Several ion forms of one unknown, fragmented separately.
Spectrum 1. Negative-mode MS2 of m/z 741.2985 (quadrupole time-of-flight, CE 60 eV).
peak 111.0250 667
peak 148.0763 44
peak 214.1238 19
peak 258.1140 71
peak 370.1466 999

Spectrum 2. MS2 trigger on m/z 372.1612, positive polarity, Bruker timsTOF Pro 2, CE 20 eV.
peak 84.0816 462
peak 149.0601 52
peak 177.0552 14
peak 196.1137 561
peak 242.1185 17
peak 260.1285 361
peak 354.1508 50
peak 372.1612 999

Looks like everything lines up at 371.1529 from 741.2985 as [2M-H]-; 371.1539 from 372.1612 as [M+H]+ neutral.
Formula: C21H22FNO4. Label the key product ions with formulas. from the [2M-H]- precursor, 370.1466 C21H21FNO4-; 258.1140 C15H16NO3-; 148.0763 C9H10NO-; 111.0250 C6H4FO-. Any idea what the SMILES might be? O=C(O)c1ccc(CCC(=O)N2CCC(Oc3ccc(F)cc3)CC2)cc1.
